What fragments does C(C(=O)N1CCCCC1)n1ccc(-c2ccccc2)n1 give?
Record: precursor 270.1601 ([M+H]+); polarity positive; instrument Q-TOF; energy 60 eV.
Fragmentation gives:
77.039, 100; 84.081, 31; 98.097, 45; 103.055, 62; 104.051, 13; 113.039, 5; 116.050, 12; 117.057, 12; 127.055, 6; 130.065, 83; 140.050, 40; 142.053, 8; 155.061, 5; 156.069, 12; 157.077, 50
CCS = 165.6
